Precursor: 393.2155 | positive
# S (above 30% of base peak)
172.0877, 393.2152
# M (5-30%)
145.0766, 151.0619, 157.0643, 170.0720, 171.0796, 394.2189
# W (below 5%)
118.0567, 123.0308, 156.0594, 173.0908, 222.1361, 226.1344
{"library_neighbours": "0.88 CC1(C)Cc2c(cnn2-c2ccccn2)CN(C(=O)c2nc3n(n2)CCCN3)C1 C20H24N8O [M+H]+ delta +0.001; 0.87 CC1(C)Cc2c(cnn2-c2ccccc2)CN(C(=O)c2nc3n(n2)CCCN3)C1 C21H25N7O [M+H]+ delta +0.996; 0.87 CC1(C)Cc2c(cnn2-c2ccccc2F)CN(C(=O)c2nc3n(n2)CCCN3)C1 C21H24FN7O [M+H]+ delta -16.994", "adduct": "[M+H]+", "formula": "C20H24N8O", "groups": "amide, pyridine, pyrazole", "smiles": "CC1(C)Cc2c(cnn2-c2ccncc2)CN(C(=O)c2nc3n(n2)CCCN3)C1", "instrument": "Bruker timsTOF Pro 2", "collision_energy": "stepped 20/40/60 eV", "ccs": "195.7"}
